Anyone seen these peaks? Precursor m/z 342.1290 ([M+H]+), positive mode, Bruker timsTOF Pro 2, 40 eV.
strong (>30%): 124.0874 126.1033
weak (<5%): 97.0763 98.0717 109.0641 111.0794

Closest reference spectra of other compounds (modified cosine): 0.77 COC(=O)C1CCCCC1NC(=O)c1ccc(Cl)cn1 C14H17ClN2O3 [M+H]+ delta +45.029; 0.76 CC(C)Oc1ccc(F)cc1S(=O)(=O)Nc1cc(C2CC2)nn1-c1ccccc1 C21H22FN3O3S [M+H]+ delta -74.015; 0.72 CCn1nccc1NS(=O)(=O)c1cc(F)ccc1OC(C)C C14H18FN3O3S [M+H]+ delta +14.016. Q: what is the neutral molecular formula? C15H20FN3O3S. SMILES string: CCc1cc(NS(=O)(=O)c2cc(F)ccc2OC(C)C)n(C)n1.
